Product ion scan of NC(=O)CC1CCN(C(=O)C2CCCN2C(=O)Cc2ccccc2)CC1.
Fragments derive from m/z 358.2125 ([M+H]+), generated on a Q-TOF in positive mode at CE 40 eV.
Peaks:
s [above 30% of base peak]	70.0656 91.0547 188.1083
m [5-30%]	126.0918 143.1188 216.1032
w [below 5%]	240.1714
CCS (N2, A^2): 179.7
